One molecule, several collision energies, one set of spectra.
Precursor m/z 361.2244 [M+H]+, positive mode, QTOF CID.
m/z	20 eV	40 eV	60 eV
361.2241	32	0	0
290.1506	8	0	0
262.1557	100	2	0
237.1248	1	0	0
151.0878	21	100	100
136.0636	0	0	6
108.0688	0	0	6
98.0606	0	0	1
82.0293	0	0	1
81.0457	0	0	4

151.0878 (C8H11N2O+) becomes the base peak at high energy, while 262.1557 (C14H20N3O2+) holds that role at low energy.
1. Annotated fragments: 262.1557 C14H20N3O2+; 151.0878 C8H11N2O+
2. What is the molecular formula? C19H28N4O3
3. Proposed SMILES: CC(C)c1cc(C(=O)N2C(C(=O)N3CCCC3)CC3OCCC32)n(C)n1
